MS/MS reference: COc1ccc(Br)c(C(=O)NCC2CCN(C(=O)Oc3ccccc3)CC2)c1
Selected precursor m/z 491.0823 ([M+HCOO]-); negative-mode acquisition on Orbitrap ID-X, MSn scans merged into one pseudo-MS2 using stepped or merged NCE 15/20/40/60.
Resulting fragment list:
(44.998, 97);
(65.040, 4);
(78.919, 100);
(93.034, 50);
(445.076, 16)
